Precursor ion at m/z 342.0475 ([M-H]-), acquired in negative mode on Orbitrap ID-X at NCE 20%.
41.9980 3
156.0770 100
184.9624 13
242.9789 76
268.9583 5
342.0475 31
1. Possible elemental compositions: C10H13F4N5S2 (-0.2 ppm), C16H14N3O2PS (+1.0 ppm), C14H15ClFN3O2S (-2.8 ppm); 52 CHNOPSFCl formulas within 5 ppm
2. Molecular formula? C14H15ClFN3O2S
3. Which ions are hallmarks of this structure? 41.9980 = cyanate
4. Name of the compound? N-butyl-2-[(3-chloro-6-fluoro-1-benzothien-2-yl)carbonyl]hydrazinecarboxamide
5. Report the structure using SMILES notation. C(=O)(NNC(=O)NCCCC)c1sc2cc(F)ccc2c1Cl
